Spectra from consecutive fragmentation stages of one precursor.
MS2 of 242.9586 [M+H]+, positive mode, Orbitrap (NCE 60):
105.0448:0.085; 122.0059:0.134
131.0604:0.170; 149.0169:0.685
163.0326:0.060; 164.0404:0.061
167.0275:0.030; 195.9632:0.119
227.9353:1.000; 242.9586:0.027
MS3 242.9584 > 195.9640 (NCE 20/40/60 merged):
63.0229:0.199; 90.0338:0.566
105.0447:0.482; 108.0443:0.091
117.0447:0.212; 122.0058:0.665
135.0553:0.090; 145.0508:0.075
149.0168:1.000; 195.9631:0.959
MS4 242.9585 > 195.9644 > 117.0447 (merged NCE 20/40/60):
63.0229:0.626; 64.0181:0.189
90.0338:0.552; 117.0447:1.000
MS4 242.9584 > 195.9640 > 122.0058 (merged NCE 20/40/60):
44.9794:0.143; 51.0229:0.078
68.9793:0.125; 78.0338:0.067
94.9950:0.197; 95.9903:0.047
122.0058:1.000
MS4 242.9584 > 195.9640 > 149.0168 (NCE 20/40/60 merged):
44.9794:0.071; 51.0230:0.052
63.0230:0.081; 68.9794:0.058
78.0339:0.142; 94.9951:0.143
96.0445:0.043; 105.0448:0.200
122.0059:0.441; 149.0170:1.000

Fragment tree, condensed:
C8H8BrN2S+ -(CH3S)-> C7H5BrN2+ -(Br)-> C7H5N2+
formula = C8H7BrN2S
smiles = CSc1nc2ccc(Br)cc2[nH]1
